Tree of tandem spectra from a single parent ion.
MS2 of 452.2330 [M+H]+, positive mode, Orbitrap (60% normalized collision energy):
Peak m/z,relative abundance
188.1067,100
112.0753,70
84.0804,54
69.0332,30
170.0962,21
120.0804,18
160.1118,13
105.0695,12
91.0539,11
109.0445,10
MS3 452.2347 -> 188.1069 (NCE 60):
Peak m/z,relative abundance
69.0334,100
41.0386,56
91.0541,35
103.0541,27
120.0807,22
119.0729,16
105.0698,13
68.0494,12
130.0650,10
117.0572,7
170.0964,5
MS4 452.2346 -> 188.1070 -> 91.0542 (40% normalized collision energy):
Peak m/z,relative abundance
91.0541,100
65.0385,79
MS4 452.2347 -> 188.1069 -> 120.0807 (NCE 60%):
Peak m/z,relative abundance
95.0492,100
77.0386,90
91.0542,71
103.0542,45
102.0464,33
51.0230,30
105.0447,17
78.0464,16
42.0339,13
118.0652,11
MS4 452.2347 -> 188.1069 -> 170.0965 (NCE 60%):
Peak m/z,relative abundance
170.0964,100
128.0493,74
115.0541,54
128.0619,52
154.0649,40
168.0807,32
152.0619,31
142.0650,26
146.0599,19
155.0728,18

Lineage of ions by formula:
C26H31FN3O3+ -(C14H17FN2O2)-> C12H14NO+ -(C5H7NO)-> C7H7+
C26H31FN3O3+ -(C14H17FN2O2)-> C12H14NO+ -(C4H4O)-> C8H10N+
C26H31FN3O3+ -(C14H17FN2O2)-> C12H14NO+ -(H2O)-> C12H12N+
{"formula": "C26H30FN3O3", "smiles": "O=C(NC(CN1CCCC1=O)c1ccccc1)C1CCCN(C(=O)Cc2ccc(F)cc2)C1"}
